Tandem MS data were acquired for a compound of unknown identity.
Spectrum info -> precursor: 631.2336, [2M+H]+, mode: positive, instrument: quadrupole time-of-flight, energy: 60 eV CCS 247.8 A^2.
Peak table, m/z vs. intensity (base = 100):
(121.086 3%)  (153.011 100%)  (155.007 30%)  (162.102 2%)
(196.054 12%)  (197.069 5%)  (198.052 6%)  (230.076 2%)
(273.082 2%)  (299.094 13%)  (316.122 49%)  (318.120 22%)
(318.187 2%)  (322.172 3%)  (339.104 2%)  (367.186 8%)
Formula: C17H18ClN3O
Groups: amide, secondary amine, benzene ring, pyridine, piperazine, aryl chloride
Smiles: Cc1cc(C(=O)N2CCNC(c3cccnc3)C2)ccc1Cl
